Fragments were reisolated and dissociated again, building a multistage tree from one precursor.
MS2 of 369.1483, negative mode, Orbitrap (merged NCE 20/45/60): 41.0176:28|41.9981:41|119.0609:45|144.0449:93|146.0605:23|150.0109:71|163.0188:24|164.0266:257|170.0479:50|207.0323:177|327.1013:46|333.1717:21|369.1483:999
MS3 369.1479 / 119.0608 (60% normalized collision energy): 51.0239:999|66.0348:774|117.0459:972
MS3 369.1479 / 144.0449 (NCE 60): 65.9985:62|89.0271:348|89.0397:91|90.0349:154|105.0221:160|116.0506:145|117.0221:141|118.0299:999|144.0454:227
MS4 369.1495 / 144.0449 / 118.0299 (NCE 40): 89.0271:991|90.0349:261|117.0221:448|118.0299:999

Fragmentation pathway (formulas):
C20H22ClN4O-, minus C13H15ClN2O gives C7H7N2-
1. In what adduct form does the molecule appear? [M-H]-
2. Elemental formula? C20H23ClN4O
3. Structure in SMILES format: c12c(Cl)cccc1[nH]cc2CC(=O)NC1CCCc2cn(C(C)C)nc21
4. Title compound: 2-(4-chloro-1H-indol-3-yl)-N-[2-(propan-2-yl)-4,5,6,7-tetrahydro-2H-indazol-7-yl]acetamide
